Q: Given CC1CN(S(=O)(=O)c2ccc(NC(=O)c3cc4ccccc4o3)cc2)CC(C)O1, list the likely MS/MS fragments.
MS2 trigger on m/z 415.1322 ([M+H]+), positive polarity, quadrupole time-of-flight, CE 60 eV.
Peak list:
[65.039, 0.163]  [89.039, 0.095]  [145.029, 1.000]  [152.063, 0.128]  [153.070, 0.139]  [165.070, 0.102]  [178.066, 0.190]  [180.081, 0.424]  [181.066, 0.153]  [207.068, 0.111]  [208.076, 0.146]  [236.071, 0.302]
Ion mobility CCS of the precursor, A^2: 206.7
